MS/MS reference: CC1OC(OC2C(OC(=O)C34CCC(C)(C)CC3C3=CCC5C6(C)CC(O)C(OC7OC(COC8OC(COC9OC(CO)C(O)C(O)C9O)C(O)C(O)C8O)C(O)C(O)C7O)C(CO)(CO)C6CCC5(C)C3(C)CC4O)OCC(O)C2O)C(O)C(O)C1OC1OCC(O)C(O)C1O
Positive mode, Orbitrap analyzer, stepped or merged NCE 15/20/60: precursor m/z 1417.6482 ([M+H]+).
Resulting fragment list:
    (85.0279,45) "C4H5O2+"
    (91.0542,20)
    (95.0851,25)
    (105.0697,29)
    (119.0851,34)
    (131.0851,19)
    (145.0493,23) "C6H9O4+"
    (145.1008,24)
    (159.1172,19)
    (187.1477,18)
    (273.0958,19) "C12H17O7+"
    (279.1076,24) "C11H19O8+"
    (295.1028,28) "C11H19O9+"
    (309.1188,34) "C12H21O9+"
    (325.1138,26) "C12H21O10+"
    (485.3262,95)
    (503.3368,78)
    (521.3477,100)
    (667.4040,24)
    (683.3989,24)
